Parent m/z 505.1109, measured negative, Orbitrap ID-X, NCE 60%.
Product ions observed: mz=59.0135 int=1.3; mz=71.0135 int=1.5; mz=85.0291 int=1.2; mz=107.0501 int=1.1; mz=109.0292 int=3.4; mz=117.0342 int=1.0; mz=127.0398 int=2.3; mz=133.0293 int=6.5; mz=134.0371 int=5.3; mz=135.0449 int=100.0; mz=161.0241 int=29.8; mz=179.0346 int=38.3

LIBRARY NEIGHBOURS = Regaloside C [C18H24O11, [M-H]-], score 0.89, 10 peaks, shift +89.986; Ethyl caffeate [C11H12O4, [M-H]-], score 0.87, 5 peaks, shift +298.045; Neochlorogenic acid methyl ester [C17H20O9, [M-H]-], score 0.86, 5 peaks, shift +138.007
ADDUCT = [M+Cl]-
NEUTRAL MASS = 470.1424
FORMULA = C21H26O12
DIAGNOSTIC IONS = 179.0346 = caffeate
SMILES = C1(O)C(CO)OC(OC2C=CC(O)C(OC(=O)C=Cc3ccc(O)c(O)c3)C2O)C(O)C1O
